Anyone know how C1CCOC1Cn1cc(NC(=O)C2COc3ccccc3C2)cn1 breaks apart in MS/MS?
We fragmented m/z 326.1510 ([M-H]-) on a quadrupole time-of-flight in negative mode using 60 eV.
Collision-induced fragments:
Large (over 30%): 133.0658, 119.0499. Medium (5 to 30%): 117.0342, 147.0456, 131.0493, 106.0427. Small (up to 5%): 108.0207, 115.0545, 107.0503, 145.0301, 132.0573.
Collision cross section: 187.0
